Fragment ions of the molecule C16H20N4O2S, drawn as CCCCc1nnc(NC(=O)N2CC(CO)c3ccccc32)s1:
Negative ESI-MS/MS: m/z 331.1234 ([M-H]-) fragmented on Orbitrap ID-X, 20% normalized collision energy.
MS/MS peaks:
331.123,1.00 [C16H19N4O2S-];148.076,0.62 [C9H10NO-];118.066,0.09 [C8H8N-];116.050,0.07 [C8H6N-];156.059,0.04 [C6H10N3S-];57.975,0.04;182.038,0.03 [C7H8N3OS-]
